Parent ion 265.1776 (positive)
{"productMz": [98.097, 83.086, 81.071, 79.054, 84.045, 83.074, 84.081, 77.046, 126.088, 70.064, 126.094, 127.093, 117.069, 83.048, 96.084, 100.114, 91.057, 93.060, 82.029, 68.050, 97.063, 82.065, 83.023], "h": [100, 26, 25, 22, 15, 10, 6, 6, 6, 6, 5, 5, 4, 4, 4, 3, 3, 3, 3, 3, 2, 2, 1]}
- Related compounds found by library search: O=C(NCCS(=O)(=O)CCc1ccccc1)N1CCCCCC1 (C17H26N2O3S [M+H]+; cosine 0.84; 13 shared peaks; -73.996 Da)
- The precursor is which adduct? [M+H]+
- Theoretical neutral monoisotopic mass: 264.1699
- Formulas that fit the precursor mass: C12H20N6O (+1.8 ppm), C10H25N4O2P (-4.5 ppm), C17H22F2 (+5.2 ppm), C11H24N2O5 (+6.8 ppm), C14H29ClS (+9.4 ppm); 11 CHNOPSFCl formulas within 10 ppm
- Give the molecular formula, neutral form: C12H20N6O
- Formula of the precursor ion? C12H21N6O+
- Note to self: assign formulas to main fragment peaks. 98.097 C6H12N+, 84.045 C4H6NO+, 83.086 C6H11+, 81.071 C6H9+, 79.054 C6H7+
- rdbe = 6
- Inferred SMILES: CCC1CCCN1C(=O)NCc1nnnn1C1CC1
- Compound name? N-[(1-cyclopropyl-1H-1,2,3,4-tetrazol-5-yl)methyl]-2-ethylpyrrolidine-1-carboxamide
- Instrument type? Bruker timsTOF Pro 2
- Collision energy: 60 eV
- Collision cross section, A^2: 163.9
